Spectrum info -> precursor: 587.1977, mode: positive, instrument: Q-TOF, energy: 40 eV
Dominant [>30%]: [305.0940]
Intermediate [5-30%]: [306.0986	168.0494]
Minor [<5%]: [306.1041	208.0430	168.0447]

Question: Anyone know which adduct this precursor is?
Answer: [2M+Na]+
Question: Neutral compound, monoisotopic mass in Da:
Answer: 282.1038
Question: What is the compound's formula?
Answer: C13H18N2O3S
Question: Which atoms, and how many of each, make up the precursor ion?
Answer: C26H36N4NaO6S2+
Question: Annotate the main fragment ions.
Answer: 208.0430 C10H10NO2S+
Question: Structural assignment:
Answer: Cc1nc(CCCC(=O)N2CCCC2C(=O)O)cs1
